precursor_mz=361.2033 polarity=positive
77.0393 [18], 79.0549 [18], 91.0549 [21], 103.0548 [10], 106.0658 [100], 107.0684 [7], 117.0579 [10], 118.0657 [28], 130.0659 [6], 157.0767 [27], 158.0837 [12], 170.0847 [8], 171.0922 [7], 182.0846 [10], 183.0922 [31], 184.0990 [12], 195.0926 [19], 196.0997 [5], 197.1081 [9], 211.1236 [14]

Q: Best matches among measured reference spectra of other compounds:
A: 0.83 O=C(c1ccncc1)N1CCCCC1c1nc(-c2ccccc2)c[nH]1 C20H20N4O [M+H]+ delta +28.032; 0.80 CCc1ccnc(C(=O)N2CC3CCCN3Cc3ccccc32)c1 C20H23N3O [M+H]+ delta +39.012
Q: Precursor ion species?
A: [M+H]+
Q: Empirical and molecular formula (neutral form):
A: C22H24N4O
Q: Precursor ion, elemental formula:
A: C22H25N4O+
Q: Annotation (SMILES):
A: CCc1ccnc(C(=O)N2CCCCC2c2nc(-c3ccccc3)c[nH]2)c1
Q: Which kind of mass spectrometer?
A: Bruker timsTOF Pro 2
Q: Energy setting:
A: 60 eV
Q: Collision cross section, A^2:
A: 193.6
